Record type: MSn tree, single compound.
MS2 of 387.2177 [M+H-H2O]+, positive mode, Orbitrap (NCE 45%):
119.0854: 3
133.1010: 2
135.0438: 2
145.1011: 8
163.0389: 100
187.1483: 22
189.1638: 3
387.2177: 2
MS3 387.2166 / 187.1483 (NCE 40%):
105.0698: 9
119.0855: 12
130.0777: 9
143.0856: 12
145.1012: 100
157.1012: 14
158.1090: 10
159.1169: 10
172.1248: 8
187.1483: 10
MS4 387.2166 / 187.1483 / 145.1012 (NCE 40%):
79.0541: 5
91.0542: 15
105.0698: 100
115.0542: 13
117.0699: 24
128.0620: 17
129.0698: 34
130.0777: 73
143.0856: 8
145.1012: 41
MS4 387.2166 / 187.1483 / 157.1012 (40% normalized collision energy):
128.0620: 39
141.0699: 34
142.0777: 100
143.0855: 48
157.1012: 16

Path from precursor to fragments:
C23H31O5+, minus C9H12O5 gives C14H19+, minus C3H6 gives C11H13+
C23H31O5+, minus C9H12O5 gives C14H19+, minus C2H6 gives C12H13+
Formula: C23H32O6
Name: Mer NF5003B
Smiles: CC1CCC2C(C)(C)C(O)C(O)CC2(C)C12Cc1c(O)cc(CO)c(C=O)c1O2
Main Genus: Stachybotrys
